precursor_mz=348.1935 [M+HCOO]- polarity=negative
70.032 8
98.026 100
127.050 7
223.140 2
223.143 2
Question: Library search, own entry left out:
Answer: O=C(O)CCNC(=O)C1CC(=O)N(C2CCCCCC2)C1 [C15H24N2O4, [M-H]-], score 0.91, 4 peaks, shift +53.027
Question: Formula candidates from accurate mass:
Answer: C10H25N9S (-0.2 ppm), C14H26FN3O3 (-1.7 ppm), C17H25N3O2 (+2.0 ppm), C16H30ClNO2 (-4.0 ppm), C12H25F4N3O (+6.3 ppm); 10 CHNOPSFCl formulas within 10 ppm
Question: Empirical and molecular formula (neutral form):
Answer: C17H25N3O2
Question: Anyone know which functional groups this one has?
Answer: amide, lactam
Question: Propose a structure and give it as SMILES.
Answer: O=C(NCc1ccc[nH]1)C1CC(=O)N(C2CCCCCC2)C1
Question: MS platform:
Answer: Bruker timsTOF Pro 2
Question: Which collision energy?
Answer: 60 eV
Question: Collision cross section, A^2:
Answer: 186.9
